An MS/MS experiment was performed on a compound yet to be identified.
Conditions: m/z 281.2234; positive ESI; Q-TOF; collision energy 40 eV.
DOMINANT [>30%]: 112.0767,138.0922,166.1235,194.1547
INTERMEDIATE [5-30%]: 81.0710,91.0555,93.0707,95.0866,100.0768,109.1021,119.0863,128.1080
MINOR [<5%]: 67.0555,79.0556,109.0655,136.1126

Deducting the [M+H]+ adduct from the precursor gives 281.2234 - 1.0073 = 280.2161 Da.
At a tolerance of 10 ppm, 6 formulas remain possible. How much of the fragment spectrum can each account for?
C13H29FN2O3 -0.3 ppm, 4%
C16H28N2O2 +3.7 ppm, 100%
C9H25FN8O +9.2 ppm, 52%
Going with C16H28N2O2 here - most fragments fit it, +3.7 ppm off, RDBE 4.
Proposed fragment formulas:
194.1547 C12H20NO+, loss of morpholine (C4H9NO)
166.1235 C10H16NO+, loss of C6H13NO
138.0922 C8H12NO+, loss of C8H17NO
112.0767 C6H10NO+, loss of C10H19NO
95.0866 C7H11+, loss of C9H18N2O2
For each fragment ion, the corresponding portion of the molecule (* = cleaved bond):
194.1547 *CC(C)NC(=O)C1(C2CCC2)CCC1
166.1235 *C(*)NC(=O)C1(C2CCC2)CCC1
138.0922 *CC(C)NC(=O)C1(*)CCC1
112.0767 *C(*)CN1CCOCC1
Final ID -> CC(CN1CCOCC1)NC(=O)C1(C2CCC2)CCC1 | C16H28N2O2
